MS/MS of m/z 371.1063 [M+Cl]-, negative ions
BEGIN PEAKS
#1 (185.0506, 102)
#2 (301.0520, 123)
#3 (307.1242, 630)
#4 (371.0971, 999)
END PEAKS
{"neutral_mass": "336.1368", "formula": "C14H20N6O2S", "smiles": "Cc1sc(-n2cnnn2)c(C(=O)NCCN2CCOCC2)c1C", "instrument": "Orbitrap ID-X", "collision_energy": "NCE 15%"}
